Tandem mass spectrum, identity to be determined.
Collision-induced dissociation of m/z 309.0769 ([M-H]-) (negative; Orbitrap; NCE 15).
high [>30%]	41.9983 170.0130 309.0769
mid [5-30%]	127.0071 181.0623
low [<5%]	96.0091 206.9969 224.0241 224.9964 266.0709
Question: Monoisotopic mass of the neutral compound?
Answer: 310.0833
Question: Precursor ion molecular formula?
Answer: C13H14ClN4O3-
Question: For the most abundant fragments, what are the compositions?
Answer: 170.0130 C6H5ClN3O-; 127.0071 C5H4ClN2-; 41.9983 CNO-
Question: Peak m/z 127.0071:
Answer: C5H4ClN2-
Question: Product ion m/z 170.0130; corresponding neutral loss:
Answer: C7H9NO2
Question: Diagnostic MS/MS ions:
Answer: 41.9983 = cyanate
Question: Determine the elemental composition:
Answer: C13H15ClN4O3
Question: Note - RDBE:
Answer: 8
Question: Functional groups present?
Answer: imide, urea, pyridine, aryl chloride
Question: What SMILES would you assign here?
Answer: CC(C)N1C(=O)CC(NC(=O)Nc2cncc(Cl)c2)C1=O
